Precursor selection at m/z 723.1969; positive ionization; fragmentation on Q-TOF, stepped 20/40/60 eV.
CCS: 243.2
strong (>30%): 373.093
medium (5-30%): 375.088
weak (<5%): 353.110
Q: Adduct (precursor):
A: [2M+Na]+
Q: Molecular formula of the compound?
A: C17H19ClN2O4
